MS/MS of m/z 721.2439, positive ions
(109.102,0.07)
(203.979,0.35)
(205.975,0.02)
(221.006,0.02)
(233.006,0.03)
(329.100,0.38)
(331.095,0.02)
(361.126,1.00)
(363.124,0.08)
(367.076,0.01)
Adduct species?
[2M+H]+
Exact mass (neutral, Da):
360.1177
Which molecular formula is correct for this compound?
C15H24N2O4S2
Product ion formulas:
203.979 C6H6NO3S2+, 109.102 C8H13+
Translate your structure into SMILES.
CCCC1(COC)CCCN1C(=O)c1sc(S(N)(=O)=O)cc1C
Instrument:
Bruker timsTOF Pro 2
Which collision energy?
20/40/60 eV combined
Collision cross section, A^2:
250.2
